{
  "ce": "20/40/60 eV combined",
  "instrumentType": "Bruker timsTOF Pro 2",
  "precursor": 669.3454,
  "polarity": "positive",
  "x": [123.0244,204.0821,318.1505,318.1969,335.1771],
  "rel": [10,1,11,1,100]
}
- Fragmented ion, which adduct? [2M+H]+
- Neutral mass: 334.1693
- Formula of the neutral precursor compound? C18H23FN2O3
- Record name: (2R,3R)-2-{[1-(2-fluorobenzoyl)piperidin-4-yl]methyl}oxolane-3-carboxamide
- Proposed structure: NC(=O)C1CCOC1CC1CCN(C(=O)c2ccccc2F)CC1
